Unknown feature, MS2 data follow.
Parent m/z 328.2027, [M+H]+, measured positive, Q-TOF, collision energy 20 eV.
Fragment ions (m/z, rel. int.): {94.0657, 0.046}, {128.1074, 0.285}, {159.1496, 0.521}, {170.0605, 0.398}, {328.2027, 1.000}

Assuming [M+H]+, subtracting the adduct gives 328.2027 - 1.0073 = 327.1954 Da for the neutral.
Tolerance 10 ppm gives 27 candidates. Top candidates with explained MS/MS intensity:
C16H26FN3O3 -1.2 ppm, 68%
C10H27FN7O2P +1.9 ppm, 100%
C19H25N3O2 +2.3 ppm, 100%
C9H23F2N9O2 +3.5 ppm, 96%
Candidate C19H25N3O2 preferred (+2.3 ppm, RDBE 9); candidates such as C10H27FN7O2P achieve the same coverage only with more heteroatom kinds.
Which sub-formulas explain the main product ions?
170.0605 C11H8NO+, loss of C8H18N2O
159.1496 C8H19N2O+, loss of C11H7NO
128.1074 C7H14NO+, loss of C12H12N2O
94.0657 C6H8N+, loss of C13H18N2O2
Our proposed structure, COC1CC(CN(C)C(=O)Cc2cnc3ccccc3c2)N(C)C1, matches the formula C19H25N3O2.
Record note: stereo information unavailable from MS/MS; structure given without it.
